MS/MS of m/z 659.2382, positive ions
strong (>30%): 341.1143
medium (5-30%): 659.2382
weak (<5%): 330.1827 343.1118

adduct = [2M+Na]+
formula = C16H19ClN4O
instrument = Bruker timsTOF Pro 2
collision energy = 20 eV
ccs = 260.9
